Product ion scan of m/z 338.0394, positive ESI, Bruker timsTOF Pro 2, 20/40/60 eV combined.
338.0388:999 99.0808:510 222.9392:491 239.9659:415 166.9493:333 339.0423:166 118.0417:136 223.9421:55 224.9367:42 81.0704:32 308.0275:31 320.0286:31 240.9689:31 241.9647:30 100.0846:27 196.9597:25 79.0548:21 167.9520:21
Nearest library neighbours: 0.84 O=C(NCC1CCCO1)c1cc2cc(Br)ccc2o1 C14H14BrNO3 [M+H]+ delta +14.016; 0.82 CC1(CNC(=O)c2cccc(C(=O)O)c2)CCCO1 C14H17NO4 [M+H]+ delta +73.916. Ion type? [M+H]+. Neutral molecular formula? C15H16BrNO3. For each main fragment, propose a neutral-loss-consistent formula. 239.9659 C9H7BrNO2+, 222.9392 C9H4BrO2+, 99.0808 C6H11O+. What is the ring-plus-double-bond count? 8. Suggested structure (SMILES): CC1OCCC1(C)NC(=O)c1cc2cc(Br)ccc2o1. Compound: 5-bromo-N-(2,3-dimethyloxolan-3-yl)-1-benzofuran-2-carboxamide.
